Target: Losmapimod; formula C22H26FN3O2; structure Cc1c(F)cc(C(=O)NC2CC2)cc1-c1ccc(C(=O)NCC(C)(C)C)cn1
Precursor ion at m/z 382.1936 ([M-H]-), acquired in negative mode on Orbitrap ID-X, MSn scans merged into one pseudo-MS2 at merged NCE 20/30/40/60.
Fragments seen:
strong (>30%): 186.0721 [C12H9FN-] 269.1084 382.1918 [C22H25FN3O2-]
medium (5-30%): 82.0297 [C4H4NO-] 184.0564 [C12H7FN-]
weak (<5%): 166.0659 [C12H8N-] 192.0825 [C11H11FNO-] 242.0978
